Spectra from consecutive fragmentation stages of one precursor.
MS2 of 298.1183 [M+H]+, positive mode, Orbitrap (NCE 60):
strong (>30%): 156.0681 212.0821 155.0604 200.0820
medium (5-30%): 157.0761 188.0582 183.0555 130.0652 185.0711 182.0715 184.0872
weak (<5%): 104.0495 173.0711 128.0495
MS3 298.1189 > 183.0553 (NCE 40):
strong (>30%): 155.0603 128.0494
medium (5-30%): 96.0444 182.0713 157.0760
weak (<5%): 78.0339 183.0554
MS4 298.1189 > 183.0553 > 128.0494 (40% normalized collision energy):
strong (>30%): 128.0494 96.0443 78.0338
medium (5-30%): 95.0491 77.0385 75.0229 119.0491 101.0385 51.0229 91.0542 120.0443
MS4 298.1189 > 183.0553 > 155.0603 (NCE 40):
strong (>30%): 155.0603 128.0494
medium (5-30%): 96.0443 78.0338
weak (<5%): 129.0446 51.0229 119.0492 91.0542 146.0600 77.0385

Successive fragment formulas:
C16H16N3O3+ -(C5H9NO2)-> C11H7N2O+ -(C2HNO)-> C9H6N+
C16H16N3O3+ -(C5H9NO2)-> C11H7N2O+ -(CO)-> C10H7N2+
1. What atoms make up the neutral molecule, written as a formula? C16H15N3O3
2. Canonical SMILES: O=C(NCC1(C(=O)O)CC1)c1ccc(-c2ccccn2)nc1
